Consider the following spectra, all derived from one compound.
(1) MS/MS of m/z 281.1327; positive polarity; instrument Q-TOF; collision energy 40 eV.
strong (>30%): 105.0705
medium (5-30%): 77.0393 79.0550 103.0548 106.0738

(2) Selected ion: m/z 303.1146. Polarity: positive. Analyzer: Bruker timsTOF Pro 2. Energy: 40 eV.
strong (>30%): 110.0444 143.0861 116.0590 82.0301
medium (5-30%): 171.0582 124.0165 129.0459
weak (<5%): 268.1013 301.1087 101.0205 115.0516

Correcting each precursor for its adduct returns 280.1254 from 281.1327 as [M+H]+, 280.1254 from 303.1146 as [M+Na]+.
formula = C14H20N2O2S
fragments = from the [M+H]+ precursor, 105.0705 C8H9+, 103.0548 C8H7+, 79.0550 C6H7+, 77.0393 C6H5+
smiles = CCNC(=O)NC(=O)C(C)SCc1ccccc1C
name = 3-ethyl-1-(2-{[(2-methylphenyl)methyl]sulfanyl}propanoyl)urea
